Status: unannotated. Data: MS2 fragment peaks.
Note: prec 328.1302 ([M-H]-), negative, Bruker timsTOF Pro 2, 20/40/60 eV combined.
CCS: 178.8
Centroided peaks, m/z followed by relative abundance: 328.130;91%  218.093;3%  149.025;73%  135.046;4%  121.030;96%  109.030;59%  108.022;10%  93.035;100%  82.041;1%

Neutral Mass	329.1376
Precursor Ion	C17H18N3O4-
Fragments	218.093 C11H12N3O2-, 149.025 C8H5O3-, 135.046 C8H7O2-, 121.030 C7H5O2-, 109.030 C6H5O2-, 108.022 C4H2N3O-, 93.035 C6H5O-
Formula	C17H19N3O4
Rdbe	10
Groups	amide, benzene ring, pyrazole
Smiles	O=C(Nc1ccnn1CC1CCOC1)C1COc2ccccc2O1
